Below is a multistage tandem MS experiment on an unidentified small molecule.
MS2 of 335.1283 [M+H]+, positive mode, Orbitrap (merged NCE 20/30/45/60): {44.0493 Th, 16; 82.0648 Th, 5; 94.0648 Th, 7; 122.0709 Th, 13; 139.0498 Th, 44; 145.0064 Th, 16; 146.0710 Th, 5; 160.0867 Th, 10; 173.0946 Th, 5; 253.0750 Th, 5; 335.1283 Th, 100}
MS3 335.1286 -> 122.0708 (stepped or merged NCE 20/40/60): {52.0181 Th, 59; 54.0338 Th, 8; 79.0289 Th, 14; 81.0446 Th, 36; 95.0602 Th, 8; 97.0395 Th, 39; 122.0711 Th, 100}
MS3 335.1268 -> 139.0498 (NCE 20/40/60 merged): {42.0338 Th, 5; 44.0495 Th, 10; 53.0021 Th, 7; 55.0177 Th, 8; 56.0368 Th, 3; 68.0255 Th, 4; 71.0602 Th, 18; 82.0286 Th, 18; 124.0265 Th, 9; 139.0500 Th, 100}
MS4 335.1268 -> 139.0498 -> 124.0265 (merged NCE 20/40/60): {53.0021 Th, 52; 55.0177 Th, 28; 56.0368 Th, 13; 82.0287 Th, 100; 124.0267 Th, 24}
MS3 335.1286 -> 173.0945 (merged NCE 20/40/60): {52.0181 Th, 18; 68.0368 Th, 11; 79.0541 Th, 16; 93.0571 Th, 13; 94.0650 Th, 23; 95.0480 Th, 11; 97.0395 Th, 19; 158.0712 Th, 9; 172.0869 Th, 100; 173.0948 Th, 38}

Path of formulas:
C14H19N6O2S+ -(C8H11N3O2S)-> C6H8N3+
C14H19N6O2S+ -(C4H8N3O2S)-> C10H11N3+
Which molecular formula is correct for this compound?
C14H18N6O2S
SMILES:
Cn1cc(S(=O)(=O)N2CC3CN(c4cnccn4)CC3C2)cn1
